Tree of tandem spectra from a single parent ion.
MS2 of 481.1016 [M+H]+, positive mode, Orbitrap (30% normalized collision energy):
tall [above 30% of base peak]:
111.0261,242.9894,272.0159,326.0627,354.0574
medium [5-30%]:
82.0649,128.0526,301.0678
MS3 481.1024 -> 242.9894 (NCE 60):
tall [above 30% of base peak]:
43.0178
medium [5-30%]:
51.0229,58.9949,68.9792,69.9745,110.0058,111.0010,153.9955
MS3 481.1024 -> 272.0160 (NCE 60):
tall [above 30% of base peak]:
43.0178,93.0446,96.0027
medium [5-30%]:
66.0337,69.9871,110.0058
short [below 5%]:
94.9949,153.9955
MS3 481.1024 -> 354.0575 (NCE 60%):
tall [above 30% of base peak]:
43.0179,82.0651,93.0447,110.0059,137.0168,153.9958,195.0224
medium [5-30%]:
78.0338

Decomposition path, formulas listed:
C20H25N4O4S3+ -(C12H18N2OS)-> C8H7N2O3S2+
C20H25N4O4S3+ -(C11H15NOS)-> C9H10N3O3S2+
C20H25N4O4S3+ -(C6H9NS)-> C14H16N3O4S2+
1. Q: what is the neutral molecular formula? C20H24N4O4S3
2. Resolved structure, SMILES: Cc1nc(-c2cc(S(=O)(=O)N3CCC(C(=O)NCCc4cccs4)CC3)c(C)s2)no1
